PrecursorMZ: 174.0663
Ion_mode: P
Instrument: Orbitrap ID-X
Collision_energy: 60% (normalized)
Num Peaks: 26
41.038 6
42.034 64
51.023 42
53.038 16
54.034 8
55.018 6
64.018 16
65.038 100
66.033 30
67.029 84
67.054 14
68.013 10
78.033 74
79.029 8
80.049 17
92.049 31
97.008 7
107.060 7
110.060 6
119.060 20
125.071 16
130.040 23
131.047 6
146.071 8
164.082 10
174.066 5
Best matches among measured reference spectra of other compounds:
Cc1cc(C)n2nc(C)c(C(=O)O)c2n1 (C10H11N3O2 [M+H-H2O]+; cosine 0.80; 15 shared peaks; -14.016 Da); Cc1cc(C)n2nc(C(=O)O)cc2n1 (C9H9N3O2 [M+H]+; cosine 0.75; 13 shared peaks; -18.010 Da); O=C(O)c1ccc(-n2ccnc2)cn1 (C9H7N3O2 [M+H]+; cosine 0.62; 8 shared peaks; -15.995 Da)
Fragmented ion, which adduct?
[M+H-H2O]+
exact_mass_neutral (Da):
191.0695
Formulas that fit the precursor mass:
C9H9N3O2 (+0.6 ppm)
What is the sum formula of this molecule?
C9H9N3O2
The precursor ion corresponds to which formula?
C9H8N3O+
Which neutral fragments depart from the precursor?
CO (carbon monoxide) to 146.071
Rings/DBs:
7
Proposed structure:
Cc1cc(C)n2ncc(C(=O)O)c2n1
